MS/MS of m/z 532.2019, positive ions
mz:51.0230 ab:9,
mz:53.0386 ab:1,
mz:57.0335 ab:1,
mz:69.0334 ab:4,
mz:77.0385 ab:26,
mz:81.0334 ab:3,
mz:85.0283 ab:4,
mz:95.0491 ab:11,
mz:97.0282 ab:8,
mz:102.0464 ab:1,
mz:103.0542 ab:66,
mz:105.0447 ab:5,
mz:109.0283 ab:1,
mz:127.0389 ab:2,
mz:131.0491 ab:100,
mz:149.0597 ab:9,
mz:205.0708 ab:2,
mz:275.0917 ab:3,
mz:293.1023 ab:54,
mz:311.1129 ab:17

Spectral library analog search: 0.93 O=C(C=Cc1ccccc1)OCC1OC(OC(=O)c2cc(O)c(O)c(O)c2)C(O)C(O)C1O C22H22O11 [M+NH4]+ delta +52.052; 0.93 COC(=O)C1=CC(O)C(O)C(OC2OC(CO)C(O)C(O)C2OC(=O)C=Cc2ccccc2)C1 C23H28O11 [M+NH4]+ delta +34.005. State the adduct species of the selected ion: [M+NH4]+. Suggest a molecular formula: C23H30O13. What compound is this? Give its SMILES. CC(=O)OC1C(CO)OC(CO)(OC2OC(COC(=O)C=Cc3ccccc3)C(O)C(O)C2O)C1O. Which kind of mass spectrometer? Orbitrap ID-X, MSn scans merged into one pseudo-MS2. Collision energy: stepped or merged NCE 15/20/40/60.
